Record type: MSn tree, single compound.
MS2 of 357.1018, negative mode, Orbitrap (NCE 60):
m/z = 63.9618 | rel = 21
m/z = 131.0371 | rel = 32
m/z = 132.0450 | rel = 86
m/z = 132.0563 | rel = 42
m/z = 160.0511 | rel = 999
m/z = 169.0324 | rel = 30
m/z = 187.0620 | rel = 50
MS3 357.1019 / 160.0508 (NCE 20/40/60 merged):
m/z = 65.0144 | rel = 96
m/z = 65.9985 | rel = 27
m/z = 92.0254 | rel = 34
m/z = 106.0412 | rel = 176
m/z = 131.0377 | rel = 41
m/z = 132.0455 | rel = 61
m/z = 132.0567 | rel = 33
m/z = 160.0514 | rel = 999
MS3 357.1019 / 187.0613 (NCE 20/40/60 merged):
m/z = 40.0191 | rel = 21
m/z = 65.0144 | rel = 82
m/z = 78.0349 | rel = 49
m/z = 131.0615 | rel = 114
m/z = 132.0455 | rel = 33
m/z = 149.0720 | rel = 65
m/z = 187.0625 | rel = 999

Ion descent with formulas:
C17H17N4O3S-, minus C9H11NO2S gives C8H6N3O-
C17H17N4O3S-, minus C8H10O2S gives C9H7N4O-
1. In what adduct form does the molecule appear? [M-H]-
2. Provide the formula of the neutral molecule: C17H18N4O3S
3. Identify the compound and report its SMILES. CCc1ccccc1S(=O)(=O)N1CCc2nc3cc[nH]n3c(=O)c2C1
